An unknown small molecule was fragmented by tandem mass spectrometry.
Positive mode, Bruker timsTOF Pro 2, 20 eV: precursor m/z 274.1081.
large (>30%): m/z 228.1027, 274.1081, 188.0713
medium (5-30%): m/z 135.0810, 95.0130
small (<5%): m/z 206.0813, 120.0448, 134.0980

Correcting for [M+H]+, the parent compound comes out at 274.1081 - 1.0073 = 273.1008 Da.
Mass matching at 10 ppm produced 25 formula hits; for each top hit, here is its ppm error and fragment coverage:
C8H15N7O2S +0.1 ppm, 69%
C7H17ClFN5O3 +1.6 ppm, 93%
C15H15NO4 +2.6 ppm, 99%
C15H15NO4 was retained as the molecular formula: +2.6 ppm, RDBE 9, best fragment agreement.
Identify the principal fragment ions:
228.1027 C14H14NO2+, loss of formic acid (or H2O + CO) (CH2O2)
188.0713 C11H10NO2+, loss of C4H6O2
135.0810 C9H11O+, loss of C6H5NO3
95.0130 C5H3O2+, loss of C10H13NO2
Assign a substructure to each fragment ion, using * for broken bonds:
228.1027 *C(C)(C)c1ccc(NC(=O)c2ccoc2)cc1
188.0713 *c1ccc(NC(=O)c2ccoc2)cc1
95.0130 *C(=O)c1ccoc1
Assigned: 2-[4-(furan-3-amido)phenyl]-2-methylpropanoic acid / C15H15NO4 / CC(C)(C(=O)O)c1ccc(NC(=O)c2ccoc2)cc1
